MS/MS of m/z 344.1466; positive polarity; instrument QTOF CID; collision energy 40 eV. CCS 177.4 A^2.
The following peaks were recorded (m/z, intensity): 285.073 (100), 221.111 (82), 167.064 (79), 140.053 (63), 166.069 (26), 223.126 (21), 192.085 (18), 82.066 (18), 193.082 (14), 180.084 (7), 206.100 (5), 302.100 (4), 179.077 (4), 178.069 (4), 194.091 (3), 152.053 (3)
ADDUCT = [M+H]+
FORMULA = C15H25N3O2S2
SMILES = CC(C)NS(=O)(=O)N1CCC(c2nc3c(s2)CCCC3)CC1
